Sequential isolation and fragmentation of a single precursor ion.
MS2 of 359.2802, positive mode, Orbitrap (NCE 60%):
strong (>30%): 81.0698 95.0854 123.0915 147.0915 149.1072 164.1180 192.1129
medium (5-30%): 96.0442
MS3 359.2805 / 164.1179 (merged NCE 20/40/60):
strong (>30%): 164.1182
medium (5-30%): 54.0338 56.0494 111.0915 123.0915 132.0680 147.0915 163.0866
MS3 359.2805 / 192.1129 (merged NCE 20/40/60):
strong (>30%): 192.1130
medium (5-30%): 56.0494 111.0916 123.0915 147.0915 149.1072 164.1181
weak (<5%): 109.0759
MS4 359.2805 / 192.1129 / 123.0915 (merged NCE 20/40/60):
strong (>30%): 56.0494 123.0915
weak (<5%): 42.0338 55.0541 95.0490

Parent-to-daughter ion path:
C21H35N4O+, minus C12H21NO gives C9H14N3+
C21H35N4O+, minus C11H21N gives C10H14N3O+, minus C3H3NO gives C7H11N2+
ADDUCT	[M+H]+
FORMULA	C21H34N4O
SMILES	Cc1nn(C)c(C)c1C1C(NC2CCC3(CCCC3)CC2)CC(=O)N1C
